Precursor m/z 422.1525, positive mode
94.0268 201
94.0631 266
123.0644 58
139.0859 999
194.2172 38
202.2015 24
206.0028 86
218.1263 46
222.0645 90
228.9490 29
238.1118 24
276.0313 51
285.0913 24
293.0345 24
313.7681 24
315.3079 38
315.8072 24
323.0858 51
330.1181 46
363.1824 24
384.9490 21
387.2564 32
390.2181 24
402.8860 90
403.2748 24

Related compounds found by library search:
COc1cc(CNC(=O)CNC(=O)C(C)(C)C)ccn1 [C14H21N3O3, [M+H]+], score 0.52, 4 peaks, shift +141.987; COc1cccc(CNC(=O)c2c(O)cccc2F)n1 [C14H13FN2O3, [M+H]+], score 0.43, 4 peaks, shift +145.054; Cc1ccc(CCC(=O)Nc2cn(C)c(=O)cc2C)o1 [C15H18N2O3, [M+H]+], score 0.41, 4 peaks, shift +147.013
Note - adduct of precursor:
[M+Na]+
Formulas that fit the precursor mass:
C26H22FNO2 (-0.4 ppm), C18H26FN3O4S (+1.2 ppm), C22H26NO4P (+8.4 ppm); 106 CHNOPSFCl formulas within 10 ppm
From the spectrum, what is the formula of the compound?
C18H26FN3O4S
What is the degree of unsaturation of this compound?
7
Notes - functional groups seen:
amide; sulfonamide; benzene ring; pyrrolidine; aryl fluoride
Structure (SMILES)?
C1CCC(C(=O)N(C)CC(=O)N(CC)CC)N1S(=O)(=O)c1ccc(F)cc1
Instrument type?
Bruker timsTOF Pro 2
Collision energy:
60 eV
CCS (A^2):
194.1
